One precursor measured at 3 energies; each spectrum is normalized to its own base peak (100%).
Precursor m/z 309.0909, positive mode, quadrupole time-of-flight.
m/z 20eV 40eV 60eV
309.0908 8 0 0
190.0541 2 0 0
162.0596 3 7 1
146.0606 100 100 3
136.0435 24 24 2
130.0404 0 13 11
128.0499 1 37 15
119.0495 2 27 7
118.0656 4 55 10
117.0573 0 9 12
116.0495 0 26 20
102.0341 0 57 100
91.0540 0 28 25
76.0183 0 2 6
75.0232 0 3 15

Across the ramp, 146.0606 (C9H8NO+) is the base peak at the low end and 102.0341 (C7H4N+) at the high end.
1. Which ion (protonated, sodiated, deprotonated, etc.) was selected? [M+H]+
2. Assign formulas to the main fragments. 146.0606 C9H8NO+; 136.0435 C4H10NO2S+; 130.0404 C9H6O+; 128.0499 C9H6N+; 119.0495 C8H7O+; 118.0656 C8H8N+; 117.0573 C8H7N+; 116.0495 C8H6N+
3. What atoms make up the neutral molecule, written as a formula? C14H16N2O4S
4. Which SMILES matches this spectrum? CC(Oc1ccc(C#N)cc1)C(=O)N1CCS(=O)(=O)CC1
